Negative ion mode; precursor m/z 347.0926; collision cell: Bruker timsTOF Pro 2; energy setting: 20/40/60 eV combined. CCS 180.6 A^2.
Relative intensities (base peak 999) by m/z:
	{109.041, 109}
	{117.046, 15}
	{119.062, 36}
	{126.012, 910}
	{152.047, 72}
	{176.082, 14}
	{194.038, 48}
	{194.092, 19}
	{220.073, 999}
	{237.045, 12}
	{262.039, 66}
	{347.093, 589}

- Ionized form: [M-H]-
- Formula: C16H17ClN4O3
- Does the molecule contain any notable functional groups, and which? amide; benzene ring; aryl chloride
- In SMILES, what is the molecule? Cn1nc(C(=O)NCCCC(=O)Nc2ccc(Cl)cc2)ccc1=O
